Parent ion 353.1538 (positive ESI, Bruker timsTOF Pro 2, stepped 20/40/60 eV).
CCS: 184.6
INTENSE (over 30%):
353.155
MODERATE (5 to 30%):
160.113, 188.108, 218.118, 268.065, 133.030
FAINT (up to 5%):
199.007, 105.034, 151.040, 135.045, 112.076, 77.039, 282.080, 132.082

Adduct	[M+H]+
Precursor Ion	C17H25N2O4S+
Formula	C17H24N2O4S
Rdbe	7
Groups	amide; methoxy; sulfonamide; benzene ring; piperidine; pyrrolidine
Smiles	COc1ccc(C(=O)N2CCCCC2)cc1S(=O)(=O)N1CCCC1
